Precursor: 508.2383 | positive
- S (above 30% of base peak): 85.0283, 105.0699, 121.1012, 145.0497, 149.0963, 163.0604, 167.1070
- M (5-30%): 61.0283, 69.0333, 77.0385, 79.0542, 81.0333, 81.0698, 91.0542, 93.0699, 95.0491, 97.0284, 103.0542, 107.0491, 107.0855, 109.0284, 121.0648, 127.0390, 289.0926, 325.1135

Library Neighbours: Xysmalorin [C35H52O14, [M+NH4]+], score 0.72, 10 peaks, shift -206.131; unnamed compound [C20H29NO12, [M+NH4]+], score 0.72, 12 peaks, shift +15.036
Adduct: [M+NH4]+
Formula: C22H34O12
Fragments: 167.1070 C10H15O2+, 163.0604 C6H11O5+, 149.0963 C10H13O+, 145.0497 C6H9O4+, 85.0283 C4H5O2+
Groups: ester, alcohol, glycoside
Smiles: CC1(C)CC=CC(C)=C1C(=O)OC1OC(COC2OC(CO)C(O)C(O)C2O)C(O)C(O)C1O
Name: jasminoside R
Instrument: Orbitrap ID-X, MSn scans merged into one pseudo-MS2
Collision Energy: merged NCE 15/20/40/60
